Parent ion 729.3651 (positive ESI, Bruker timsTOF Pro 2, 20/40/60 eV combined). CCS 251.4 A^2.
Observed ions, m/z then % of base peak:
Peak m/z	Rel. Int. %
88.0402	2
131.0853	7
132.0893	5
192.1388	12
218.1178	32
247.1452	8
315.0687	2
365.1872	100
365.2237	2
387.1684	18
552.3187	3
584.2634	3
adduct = [2M+H]+
formula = C22H24N2O3
name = N-[(1-benzofuran-3-yl)methyl]-2-(2-phenylethyl)morpholine-4-carboxamide
smiles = C1CN(C(=O)NCc2coc3ccccc23)CC(CCc2ccccc2)O1
